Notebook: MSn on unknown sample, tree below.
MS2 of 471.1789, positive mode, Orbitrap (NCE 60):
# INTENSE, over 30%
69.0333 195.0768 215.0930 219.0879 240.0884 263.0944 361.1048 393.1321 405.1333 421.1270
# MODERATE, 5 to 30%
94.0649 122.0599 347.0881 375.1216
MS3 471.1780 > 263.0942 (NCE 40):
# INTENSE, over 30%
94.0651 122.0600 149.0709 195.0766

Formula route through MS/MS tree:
C22H24FN6O5+ -(C10H12N2O3)-> C12H12FN4O2+
adduct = [M+H]+
formula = C22H23FN6O5
smiles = COc1cc(Nc2ncc(F)c(Nc3ccc4c(n3)NC(=O)C(C)(C)O4)n2)cc(OC)c1OC
